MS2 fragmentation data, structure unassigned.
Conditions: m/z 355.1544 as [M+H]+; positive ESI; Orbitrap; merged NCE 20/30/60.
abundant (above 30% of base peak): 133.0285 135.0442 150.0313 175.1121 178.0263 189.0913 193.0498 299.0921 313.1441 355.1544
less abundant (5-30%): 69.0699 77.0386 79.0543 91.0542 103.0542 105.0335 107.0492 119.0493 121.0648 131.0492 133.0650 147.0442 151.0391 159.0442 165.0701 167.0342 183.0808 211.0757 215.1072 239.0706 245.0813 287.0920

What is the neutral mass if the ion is [M+H]+? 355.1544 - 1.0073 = 354.1471 Da.
There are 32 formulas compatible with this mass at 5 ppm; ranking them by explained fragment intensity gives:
C21H22O5 +1.1 ppm, 100%
C19H24F2O2S +1.7 ppm, 98%
C15H23N4O4P +4.0 ppm, 92%
C16H23ClN4O3 +3.5 ppm, 91%
Candidate C21H22O5 preferred (+1.1 ppm, RDBE 11); candidates such as C19H24F2O2S achieve the same coverage only with more heteroatom kinds.
Formulas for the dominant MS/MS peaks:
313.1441 C19H21O4+, loss of C2H2O
193.0498 C10H9O4+, loss of C11H14O
189.0913 C12H13O2+, loss of C9H10O3
178.0263 C9H6O4+, loss of C12H17O
175.1121 C12H15O+, loss of C9H8O4
150.0313 C8H6O3+, loss of C13H17O2
133.0285 C8H5O2+, loss of C13H18O3
Bond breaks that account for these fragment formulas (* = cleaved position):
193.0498 *C(=O)C=Cc1ccc(O)c(O)c1OC
189.0913 *C(=O)c1ccc(O)c(CC=C(C)C)c1
178.0263 *Oc1c(C=CC(*)=O)ccc(O)c1O
175.1121 *C(=O)c1ccc(*)c(CC=C(C)C)c1
The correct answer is Licochalcone D, C21H22O5, SMILES c1(O)ccc(C(=O)C=Cc2ccc(O)c(O)c2OC)cc1CC=C(C)C.
NP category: Shikimates and Phenylpropanoids > Flavonoids
